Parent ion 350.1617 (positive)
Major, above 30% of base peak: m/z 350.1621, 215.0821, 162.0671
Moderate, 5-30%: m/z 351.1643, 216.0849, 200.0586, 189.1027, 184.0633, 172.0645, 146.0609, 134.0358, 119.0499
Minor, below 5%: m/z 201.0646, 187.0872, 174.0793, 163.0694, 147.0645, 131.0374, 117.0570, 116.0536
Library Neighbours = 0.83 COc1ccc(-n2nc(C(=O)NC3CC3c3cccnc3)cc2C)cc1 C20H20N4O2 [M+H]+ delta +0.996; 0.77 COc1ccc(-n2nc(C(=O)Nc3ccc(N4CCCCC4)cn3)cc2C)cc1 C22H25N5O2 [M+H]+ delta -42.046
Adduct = [M+H]+
Neutral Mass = 349.1539
Formula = C19H19N5O2
Groups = amide; methoxy; benzene ring; pyrazole; pyrimidine
Smiles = COc1ccc(-n2nc(C(=O)Nc3cnc(C4CC4)nc3)cc2C)cc1
Instrument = Bruker timsTOF Pro 2
Collision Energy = stepped 20/40/60 eV
Ccs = 190.2
